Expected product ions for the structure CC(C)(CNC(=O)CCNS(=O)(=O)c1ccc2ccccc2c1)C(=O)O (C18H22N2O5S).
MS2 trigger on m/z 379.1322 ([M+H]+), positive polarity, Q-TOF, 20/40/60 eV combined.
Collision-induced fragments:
72.0814 11 C4H10N+
126.0916 2 C7H12NO+
127.0547 100 C10H7+
147.0269 3 C9H7S+
155.0610 5
175.0215 6 C10H7OS+
191.0165 52 C10H7O2S+
193.0126 3
220.0431 24 C11H10NO2S+
262.0538 4 C13H12NO3S+
291.0809 2 C14H15N2O3S+
333.1276 33 C17H21N2O3S+
335.1258 3
361.1226 58 C18H21N2O4S+
379.1332 5 C18H23N2O5S+
CCS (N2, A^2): 189.8
